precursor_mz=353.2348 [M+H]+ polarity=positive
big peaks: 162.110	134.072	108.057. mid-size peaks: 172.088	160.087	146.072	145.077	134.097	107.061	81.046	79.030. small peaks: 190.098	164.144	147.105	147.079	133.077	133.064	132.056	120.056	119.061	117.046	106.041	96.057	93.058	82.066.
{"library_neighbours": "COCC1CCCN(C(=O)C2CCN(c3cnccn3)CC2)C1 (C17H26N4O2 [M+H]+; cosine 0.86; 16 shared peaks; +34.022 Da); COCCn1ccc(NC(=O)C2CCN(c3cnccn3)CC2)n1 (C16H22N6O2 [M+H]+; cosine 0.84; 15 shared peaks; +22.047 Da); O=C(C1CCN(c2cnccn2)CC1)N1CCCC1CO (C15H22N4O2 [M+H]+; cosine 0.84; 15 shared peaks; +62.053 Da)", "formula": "C21H28N4O", "precursor_ion": "C21H29N4O+", "fragments": "134.072 C7H8N3+, 108.057 C5H6N3+, 79.030 C4H3N2+", "smiles": "CN(C(=O)C1CCN(c2cnccn2)CC1)c1ccc(C(C)(C)C)cc1", "instrument": "Bruker timsTOF Pro 2", "collision_energy": "60 eV", "ccs": "195.1"}
